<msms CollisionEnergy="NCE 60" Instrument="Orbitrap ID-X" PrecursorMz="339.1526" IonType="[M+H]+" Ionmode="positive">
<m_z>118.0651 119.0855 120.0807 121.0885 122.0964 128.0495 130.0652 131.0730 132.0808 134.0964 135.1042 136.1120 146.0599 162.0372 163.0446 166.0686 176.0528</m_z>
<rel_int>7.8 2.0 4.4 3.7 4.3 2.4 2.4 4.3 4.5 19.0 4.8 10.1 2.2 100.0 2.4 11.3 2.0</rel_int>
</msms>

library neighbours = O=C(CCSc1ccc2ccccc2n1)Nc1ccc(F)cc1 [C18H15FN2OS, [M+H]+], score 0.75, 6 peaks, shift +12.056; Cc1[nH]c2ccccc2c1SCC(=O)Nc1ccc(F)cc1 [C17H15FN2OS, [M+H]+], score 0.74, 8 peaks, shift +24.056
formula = C20H22N2OS
fragments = 166.0686 C9H12NS+; 162.0372 C9H8NS+; 134.0964 C9H12N+
groups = amide, thioether, benzene ring, indole
smiles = Cc1cc(C)c(NC(=O)CSc2cn(C)c3ccccc23)c(C)c1
name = N-mesityl-2-((1-methyl-1H-indol-3-yl)thio)acetamide
